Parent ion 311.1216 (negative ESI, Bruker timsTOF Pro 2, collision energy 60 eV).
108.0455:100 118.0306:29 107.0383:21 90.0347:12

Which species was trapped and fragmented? [M-H]-. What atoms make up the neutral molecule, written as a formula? C15H18F2N2O3. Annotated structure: O=C(CCCNC(=O)C1CC1)Nc1ccccc1OC(F)F.
